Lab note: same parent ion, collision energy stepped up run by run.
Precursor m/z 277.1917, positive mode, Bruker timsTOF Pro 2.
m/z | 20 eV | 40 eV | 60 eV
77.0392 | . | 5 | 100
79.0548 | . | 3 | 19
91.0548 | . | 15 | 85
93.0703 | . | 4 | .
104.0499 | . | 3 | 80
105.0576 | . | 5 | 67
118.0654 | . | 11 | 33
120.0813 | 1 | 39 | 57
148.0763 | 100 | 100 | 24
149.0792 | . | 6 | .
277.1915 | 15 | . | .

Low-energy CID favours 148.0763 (C9H10NO+), whereas high-energy CID favours 77.0392 (C6H5+).
Ion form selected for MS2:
[M+H]+
Annotate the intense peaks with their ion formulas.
148.0763 C9H10NO+, 120.0813 C8H10N+, 118.0654 C8H8N+, 105.0576 C7H7N+, 104.0499 C7H6N+, 91.0548 C7H7+, 79.0548 C6H7+, 77.0392 C6H5+
Give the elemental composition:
C16H24N2O2
Structure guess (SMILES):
CC(C)OC1CC(NC(=O)c2ccccc2N(C)C)C1
